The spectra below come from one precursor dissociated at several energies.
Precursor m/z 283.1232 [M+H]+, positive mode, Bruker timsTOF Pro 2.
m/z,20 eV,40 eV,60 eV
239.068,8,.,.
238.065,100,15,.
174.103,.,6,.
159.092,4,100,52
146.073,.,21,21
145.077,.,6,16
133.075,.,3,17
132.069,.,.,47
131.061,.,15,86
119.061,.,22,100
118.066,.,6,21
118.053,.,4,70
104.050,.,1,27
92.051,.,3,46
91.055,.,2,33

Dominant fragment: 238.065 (C10H12N3O2S+) at low energy, 119.061 (C7H7N2+) at high energy.
Peak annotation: 238.065 C10H12N3O2S+; 159.092 C10H11N2+; 146.073 C8H8N3+; 145.077 C9H9N2+; 132.069 C8H8N2+; 131.061 C8H7N2+; 119.061 C7H7N2+; 118.053 C7H6N2+. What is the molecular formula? C12H18N4O2S. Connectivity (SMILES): C(C)n1c(CNS(=O)(=O)N(C)C)nc2ccccc21. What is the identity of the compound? {[(1-ethyl-1H-1,3-benzodiazol-2-yl)methyl]sulfamoyl}dimethylamine.
